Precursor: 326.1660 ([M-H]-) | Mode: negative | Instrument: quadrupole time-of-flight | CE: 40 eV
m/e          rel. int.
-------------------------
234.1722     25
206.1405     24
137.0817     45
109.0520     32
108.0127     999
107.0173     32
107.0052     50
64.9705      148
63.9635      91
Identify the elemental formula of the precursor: C14H24N5O2S-
Note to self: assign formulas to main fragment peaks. 137.0817 C6H9N4-; 109.0520 C4H5N4-; 108.0127 C2H6NO2S-; 107.0173 C3H7O2S-; 64.9705 HO2S-; 63.9635 O2S-
Name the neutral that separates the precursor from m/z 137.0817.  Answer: C8H15NO2S
Formula: C14H25N5O2S
Notes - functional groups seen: sulfonamide; pyrrolidine
Molecular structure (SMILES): CCNS(=O)(=O)C1CCN(c2nnc(C3CCC3)n2CC)C1
